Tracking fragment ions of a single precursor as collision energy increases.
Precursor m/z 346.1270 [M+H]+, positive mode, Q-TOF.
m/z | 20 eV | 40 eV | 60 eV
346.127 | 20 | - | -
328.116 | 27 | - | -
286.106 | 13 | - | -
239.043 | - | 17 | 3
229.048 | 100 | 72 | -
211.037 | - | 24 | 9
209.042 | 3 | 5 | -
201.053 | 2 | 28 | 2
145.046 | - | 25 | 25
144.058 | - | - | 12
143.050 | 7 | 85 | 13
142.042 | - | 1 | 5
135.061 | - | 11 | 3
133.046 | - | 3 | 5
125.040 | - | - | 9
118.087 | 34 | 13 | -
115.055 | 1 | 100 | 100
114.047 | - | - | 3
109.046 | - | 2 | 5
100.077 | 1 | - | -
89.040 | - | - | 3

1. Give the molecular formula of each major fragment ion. 328.116 C16H17F3NO3+, 286.106 C14H15F3NO2+, 229.048 C11H8F3O2+, 211.037 C11H6F3O+, 201.053 C10H8F3O+, 145.046 C7H7F2O+, 144.058 C10H8O+, 118.087 C5H12NO2+
2. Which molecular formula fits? C16H18F3NO4
3. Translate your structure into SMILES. C(=O)(C1CC1c1ccccc1OC(F)(F)F)N(CC)CCC(=O)O
